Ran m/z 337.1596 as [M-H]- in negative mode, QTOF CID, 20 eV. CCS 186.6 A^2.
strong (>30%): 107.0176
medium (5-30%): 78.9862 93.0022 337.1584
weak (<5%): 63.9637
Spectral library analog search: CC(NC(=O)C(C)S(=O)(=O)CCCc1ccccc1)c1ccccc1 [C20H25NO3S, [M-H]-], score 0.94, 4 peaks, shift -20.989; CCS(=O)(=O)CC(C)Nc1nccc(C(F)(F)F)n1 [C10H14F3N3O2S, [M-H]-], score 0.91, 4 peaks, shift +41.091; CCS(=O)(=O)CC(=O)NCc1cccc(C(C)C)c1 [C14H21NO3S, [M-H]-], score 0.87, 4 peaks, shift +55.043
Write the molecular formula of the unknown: C17H26N2O3S
IHD? 6
Which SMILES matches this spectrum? CCS(=O)(=O)CC(C)NC(=O)N1CCC(c2ccccc2)CC1
